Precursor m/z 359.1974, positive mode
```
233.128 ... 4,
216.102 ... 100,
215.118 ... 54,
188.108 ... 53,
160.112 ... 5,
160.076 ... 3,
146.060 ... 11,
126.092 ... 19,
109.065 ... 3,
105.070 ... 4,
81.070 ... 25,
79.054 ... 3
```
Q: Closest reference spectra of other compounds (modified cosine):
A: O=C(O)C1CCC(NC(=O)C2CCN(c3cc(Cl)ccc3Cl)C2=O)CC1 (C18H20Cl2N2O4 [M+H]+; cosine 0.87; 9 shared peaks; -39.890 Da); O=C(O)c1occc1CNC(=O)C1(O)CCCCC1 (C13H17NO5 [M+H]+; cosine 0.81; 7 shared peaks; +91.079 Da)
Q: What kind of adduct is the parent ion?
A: [M+H]+
Q: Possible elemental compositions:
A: C17H27FN2O5 (-0.8 ppm), C20H26N2O4 (+2.4 ppm), C14H27N6O3P (+5.3 ppm), C15H24F2N6O2 (-7.7 ppm); 54 CHNOPSFCl formulas within 10 ppm
Q: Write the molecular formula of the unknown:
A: C20H26N2O4
Q: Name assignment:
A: 4-[1-(3,4-dimethylphenyl)-2-oxopyrrolidine-3-amido]cyclohexane-1-carboxylic acid
Q: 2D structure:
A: Cc1ccc(N2CCC(C(=O)NC3CCC(C(=O)O)CC3)C2=O)cc1C
Q: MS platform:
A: Bruker timsTOF Pro 2
Q: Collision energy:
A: 40 eV
Q: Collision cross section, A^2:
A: 194.3
